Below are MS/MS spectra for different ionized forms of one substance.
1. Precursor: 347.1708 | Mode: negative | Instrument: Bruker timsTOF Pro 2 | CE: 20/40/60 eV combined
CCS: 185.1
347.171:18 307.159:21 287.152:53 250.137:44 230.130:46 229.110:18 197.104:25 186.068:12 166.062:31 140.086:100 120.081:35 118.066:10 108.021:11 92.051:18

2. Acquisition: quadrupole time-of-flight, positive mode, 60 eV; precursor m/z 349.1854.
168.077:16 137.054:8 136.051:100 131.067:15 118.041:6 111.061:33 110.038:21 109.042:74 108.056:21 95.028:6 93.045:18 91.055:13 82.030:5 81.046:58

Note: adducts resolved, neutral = 348.1781 from 347.1708 as [M-H]-; 348.1781 from 349.1854 as [M+H]+.
Proposed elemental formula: C15H23F3N4O2. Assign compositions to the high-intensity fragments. from the [M-H]- precursor, 287.152 C15H19N4O2-; 230.130 C13H16N3O-; 197.104 C8H13N4O2-; 166.062 C7H8N3O2-; 120.081 C8H10N-. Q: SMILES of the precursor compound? CN(C(=O)Nc1cnn(CCOC)c1)C1CCCCC1C(F)(F)F.
